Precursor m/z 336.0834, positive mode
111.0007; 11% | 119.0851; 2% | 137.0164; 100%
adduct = [M+H]+
neutral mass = 335.0762
candidate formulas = C15H17N3O2S2 (-0.3 ppm), C15H9N7O3 (-1.7 ppm), C11H20ClF2NO4S (-2.5 ppm); 44 CHNOPSFCl formulas within 5 ppm
formula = C15H17N3O2S2
fragments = 137.0164 C6H5N2S+
smiles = Cc1cc(C)c(S(=O)(=O)NCc2cn3ccsc3n2)c(C)c1
instrument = Orbitrap ID-X
collision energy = NCE 60
